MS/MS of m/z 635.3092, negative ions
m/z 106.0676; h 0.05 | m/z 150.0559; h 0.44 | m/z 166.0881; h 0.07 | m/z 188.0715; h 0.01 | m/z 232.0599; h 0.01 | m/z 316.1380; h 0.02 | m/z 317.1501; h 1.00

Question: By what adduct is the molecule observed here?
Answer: [2M-H]-
Question: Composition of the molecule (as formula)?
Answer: C17H22N2O4
Question: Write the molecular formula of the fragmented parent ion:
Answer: C34H43N4O8-
Question: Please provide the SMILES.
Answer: C1CCCC1NC(=O)CCC(=O)Nc1cc(C(=O)O)ccc1C
Question: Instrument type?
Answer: Bruker timsTOF Pro 2
Question: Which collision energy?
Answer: 20/40/60 eV combined
Question: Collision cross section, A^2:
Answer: 245.9
